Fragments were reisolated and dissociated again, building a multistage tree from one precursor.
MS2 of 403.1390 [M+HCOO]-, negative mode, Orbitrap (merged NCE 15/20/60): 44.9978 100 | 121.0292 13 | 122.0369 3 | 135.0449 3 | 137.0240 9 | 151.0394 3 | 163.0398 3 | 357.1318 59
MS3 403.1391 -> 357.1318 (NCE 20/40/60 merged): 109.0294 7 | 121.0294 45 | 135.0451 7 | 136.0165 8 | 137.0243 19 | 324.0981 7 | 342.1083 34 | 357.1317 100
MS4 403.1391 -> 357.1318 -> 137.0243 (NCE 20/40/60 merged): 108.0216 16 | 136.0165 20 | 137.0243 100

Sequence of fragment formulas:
C21H23O8- -(CH2O2)-> C20H21O6- -(C13H16O3)-> C7H5O3-
Question: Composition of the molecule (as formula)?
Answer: C20H22O6
Question: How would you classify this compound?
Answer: Furanoid lignans
Question: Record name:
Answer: Clemaphenol A
Question: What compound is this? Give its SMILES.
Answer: COc1ccc(C2OCC3C(c4ccc(OC)c(O)c4)OCC23)cc1O
